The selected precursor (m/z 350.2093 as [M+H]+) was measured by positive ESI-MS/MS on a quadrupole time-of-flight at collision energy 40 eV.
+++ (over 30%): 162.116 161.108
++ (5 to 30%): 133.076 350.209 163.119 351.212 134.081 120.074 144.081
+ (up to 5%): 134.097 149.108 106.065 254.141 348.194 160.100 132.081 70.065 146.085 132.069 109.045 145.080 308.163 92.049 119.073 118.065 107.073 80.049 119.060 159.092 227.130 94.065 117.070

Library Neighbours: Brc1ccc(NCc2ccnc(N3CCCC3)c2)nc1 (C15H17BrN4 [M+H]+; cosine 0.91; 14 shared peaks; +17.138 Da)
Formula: C19H23N7
Fragments: 254.141 C14H16N5+, 162.116 C10H14N2+, 161.108 C10H13N2+, 160.100 C10H12N2+, 149.108 C9H13N2+, 144.081 C10H10N+, 133.076 C8H9N2+, 132.081 C9H10N+
Diagnostic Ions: 70.065 = pyrrolinium (proline/pyrrolidine immonium)
Rdbe: 12
Name: 6-(3,5-dimethyl-1H-pyrazol-1-yl)-N-{[2-(pyrrolidin-1-yl)pyridin-4-yl]methyl}pyrazin-2-amine
Smiles: c1(C)cc(C)n(-c2cncc(NCc3ccnc(N4CCCC4)c3)n2)n1
